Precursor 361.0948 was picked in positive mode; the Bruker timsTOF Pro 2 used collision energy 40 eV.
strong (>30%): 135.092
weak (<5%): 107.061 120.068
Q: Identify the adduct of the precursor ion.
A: [M+H]+
Q: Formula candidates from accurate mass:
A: C14H15F3N4O2S (+2.1 ppm), C18H16O8 (+8.3 ppm), C14H20F4O2S2 (+9.5 ppm); 127 CHNOPSFCl formulas within 10 ppm
Q: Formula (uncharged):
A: C14H15F3N4O2S
Q: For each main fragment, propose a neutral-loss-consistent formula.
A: 135.092 C8H11N2+
Q: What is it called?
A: N-({5H,6H,7H,8H-imidazo[1,2-a]pyridin-2-yl}methyl)-6-(trifluoromethyl)pyridine-3-sulfonamide
Q: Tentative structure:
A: O=S(=O)(NCc1cn2c(n1)CCCC2)c1ccc(C(F)(F)F)nc1
